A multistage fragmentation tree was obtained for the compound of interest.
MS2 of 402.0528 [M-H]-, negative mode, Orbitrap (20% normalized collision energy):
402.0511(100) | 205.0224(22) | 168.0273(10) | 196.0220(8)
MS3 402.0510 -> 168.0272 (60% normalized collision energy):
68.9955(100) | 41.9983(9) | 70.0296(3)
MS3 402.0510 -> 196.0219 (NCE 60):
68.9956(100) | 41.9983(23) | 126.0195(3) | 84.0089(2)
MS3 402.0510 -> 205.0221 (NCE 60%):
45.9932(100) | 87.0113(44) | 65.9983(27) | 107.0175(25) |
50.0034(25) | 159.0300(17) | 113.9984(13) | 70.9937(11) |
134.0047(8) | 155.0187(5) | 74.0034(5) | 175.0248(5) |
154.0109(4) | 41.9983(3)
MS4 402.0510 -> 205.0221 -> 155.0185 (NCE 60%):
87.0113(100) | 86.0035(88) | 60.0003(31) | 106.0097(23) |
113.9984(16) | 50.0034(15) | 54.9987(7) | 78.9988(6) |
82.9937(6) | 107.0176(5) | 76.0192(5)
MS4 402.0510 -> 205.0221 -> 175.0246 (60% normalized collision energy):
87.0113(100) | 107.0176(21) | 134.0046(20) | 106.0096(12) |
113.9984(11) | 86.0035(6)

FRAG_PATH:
C13H10F6N3O5- -(C5H6F4N2O4)-> C8H4F2NO-
1. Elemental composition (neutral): C13H11F6N3O5
2. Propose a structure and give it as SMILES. CC(O)(CNC(=O)C(F)(F)F)C(=O)Nc1ccc([N+](=O)[O-])c(C(F)(F)F)c1
3. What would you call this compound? Topilutamide
